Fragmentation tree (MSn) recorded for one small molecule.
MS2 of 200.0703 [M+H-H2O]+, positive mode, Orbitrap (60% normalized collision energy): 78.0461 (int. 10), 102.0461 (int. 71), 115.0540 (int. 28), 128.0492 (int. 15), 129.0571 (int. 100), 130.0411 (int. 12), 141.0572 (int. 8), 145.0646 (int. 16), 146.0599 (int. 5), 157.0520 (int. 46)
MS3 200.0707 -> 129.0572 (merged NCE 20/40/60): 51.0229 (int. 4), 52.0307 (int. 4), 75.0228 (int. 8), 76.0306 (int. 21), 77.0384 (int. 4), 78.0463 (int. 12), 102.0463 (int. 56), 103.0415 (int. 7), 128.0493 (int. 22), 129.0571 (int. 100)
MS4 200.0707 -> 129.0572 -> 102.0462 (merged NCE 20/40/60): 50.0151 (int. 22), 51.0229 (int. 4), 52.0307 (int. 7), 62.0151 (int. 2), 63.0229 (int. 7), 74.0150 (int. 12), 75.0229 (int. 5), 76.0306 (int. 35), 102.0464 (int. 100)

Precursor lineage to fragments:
C12H10NO2+ -(C3H3O2)-> C9H7N+ -(CHN)-> C8H6+
Write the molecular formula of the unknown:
C12H11NO3
Structure, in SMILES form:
COc1cccc(-c2c[nH]cc2C(=O)O)c1
